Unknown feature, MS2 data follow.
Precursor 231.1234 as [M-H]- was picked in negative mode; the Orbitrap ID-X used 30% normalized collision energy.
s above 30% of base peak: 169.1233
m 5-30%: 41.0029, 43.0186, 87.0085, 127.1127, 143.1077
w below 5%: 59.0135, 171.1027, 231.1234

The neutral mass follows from [M-H]- as 231.1234 + 1.0073 = 232.1307 Da.
Within 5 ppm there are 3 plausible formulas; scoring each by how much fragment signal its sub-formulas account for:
C11H20O5 -1.7 ppm, 100%
C7H16F4N4 -1.9 ppm, 0%
C12H21FOS +4.1 ppm, 22%
C12H21FOS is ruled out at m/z 169.1233, a fragment that C11H20O5 explains as C10H17O2-.
Fragments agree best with C11H20O5, which has 2 rings plus double bonds and a -1.7 ppm error.
Reading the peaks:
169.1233 C10H17O2-, loss of CH2O3
143.1077 C8H15O2-, loss of C3H4O3
127.1127 C8H15O-, loss of C3H4O4
87.0085 C3H3O3-, loss of C8H16O2
43.0186 C2H3O-, loss of C9H16O4
41.0029 C2HO-, loss of C9H18O4
Likely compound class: Medium-chain hydroxy acids and derivatives
Identified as CCCCCCC(C(=O)O)C(O)CC(=O)O (molecular formula C11H20O5).
